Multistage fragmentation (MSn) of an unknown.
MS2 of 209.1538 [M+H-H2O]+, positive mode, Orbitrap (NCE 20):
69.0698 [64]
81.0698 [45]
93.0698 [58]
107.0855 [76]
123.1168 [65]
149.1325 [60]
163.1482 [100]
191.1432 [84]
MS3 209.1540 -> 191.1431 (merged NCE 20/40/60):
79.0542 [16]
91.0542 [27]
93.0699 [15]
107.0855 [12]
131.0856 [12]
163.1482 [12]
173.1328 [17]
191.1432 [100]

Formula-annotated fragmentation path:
C13H21O2+ -(H2O)-> C13H19O+
Formula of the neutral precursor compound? C13H22O3. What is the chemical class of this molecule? Organoheterocyclic compounds > Dihydrofurans > Furanones. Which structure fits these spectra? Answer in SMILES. CCC(C)(O)CCCCCC1C=CC(=O)O1. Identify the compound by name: (2S)-2-(6-hydroxy-6-methyloctyl)-2H-furan-5-one.
